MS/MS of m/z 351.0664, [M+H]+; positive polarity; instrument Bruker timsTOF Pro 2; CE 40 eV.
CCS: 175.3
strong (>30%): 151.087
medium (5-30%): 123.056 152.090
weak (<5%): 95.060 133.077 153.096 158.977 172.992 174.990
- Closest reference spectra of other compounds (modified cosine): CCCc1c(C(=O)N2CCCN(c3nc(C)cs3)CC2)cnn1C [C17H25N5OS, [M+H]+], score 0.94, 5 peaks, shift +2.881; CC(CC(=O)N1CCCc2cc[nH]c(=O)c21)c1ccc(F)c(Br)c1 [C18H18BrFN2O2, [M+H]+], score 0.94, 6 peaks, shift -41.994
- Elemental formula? C17H16Cl2N2O2
- Looking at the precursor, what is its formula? C17H17Cl2N2O2+
- Connectivity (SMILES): O=C(CCc1ccc(Cl)cc1Cl)N1CCCc2cc[nH]c(=O)c21
